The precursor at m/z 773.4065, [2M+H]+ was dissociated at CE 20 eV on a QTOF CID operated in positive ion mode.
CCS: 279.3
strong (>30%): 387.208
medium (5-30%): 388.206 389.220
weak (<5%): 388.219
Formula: C25H26N2O2
